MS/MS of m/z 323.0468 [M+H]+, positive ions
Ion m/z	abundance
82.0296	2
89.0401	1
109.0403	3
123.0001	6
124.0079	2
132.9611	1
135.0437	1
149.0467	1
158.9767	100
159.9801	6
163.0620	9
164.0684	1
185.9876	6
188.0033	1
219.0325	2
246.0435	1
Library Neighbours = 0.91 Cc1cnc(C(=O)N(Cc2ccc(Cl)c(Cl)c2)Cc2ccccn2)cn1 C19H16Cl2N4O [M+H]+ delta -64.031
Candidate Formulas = C10H4F6N6 (-2.0 ppm), C14H12Cl2N4O (+2.2 ppm), C12H13F2O6P (-7.0 ppm), C17H8ClFN4 (-8.2 ppm); 101 CHNOPSFCl formulas within 10 ppm
Formula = C14H12Cl2N4O
Fragments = 185.9876 C8H6Cl2N+; 163.0620 C7H7N4O+; 158.9767 C7H5Cl2+
Smiles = n1oc2ncnc(N(C)Cc3cccc(Cl)c3Cl)c2c1C
Instrument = Bruker timsTOF Pro 2
Collision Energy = 40 eV
Ccs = 168.2
